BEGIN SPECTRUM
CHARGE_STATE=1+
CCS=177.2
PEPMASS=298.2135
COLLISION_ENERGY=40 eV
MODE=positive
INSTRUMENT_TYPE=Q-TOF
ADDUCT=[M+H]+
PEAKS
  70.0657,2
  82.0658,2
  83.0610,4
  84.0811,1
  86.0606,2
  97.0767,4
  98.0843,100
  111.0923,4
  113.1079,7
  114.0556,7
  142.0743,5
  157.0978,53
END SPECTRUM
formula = C15H27N3O3
precursor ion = C15H28N3O3+
fragments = 157.0978 C7H13N2O2+; 114.0556 C5H8NO2+; 98.0843 C5H10N2+
smiles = CN(C(=O)CN1CCN(CC(=O)O)CC1)C1CCCCC1
name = 2-(4-{[cyclohexyl(methyl)carbamoyl]methyl}piperazin-1-yl)acetic acid
